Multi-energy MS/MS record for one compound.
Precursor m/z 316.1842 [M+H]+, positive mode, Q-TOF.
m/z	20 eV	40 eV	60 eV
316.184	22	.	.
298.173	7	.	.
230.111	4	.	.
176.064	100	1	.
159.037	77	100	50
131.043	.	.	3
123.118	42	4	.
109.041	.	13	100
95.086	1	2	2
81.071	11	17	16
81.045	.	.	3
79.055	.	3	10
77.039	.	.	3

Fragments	176.064 C6H8F2N3O+; 159.037 C6H5F2N2O+; 123.118 C9H15+; 81.071 C6H9+
Formula	C15H23F2N3O2
Smiles	Cc1cc(C(=O)NC(C(C)C)C2(CO)CCC2)nn1C(F)F
